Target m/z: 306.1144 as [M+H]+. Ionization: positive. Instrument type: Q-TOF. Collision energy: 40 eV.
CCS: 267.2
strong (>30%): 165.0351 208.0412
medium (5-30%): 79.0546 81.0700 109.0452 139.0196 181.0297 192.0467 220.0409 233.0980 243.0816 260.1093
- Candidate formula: C16H16FNO4
- Chemical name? 7-fluoro-N-[(1-hydroxycyclopentyl)methyl]-4-oxo-4H-chromene-2-carboxamide
- Translate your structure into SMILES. O=C(NCC1(O)CCCC1)c1cc(=O)c2ccc(F)cc2o1
